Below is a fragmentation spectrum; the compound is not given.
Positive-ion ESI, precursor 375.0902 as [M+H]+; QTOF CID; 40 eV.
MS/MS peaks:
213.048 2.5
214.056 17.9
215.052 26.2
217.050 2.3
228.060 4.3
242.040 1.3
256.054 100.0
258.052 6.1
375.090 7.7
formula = C20H14N4O2S
smiles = c1(-c2cn3ccsc3n2)ccc(NC(=O)COc2ccc(C#N)cc2)cc1
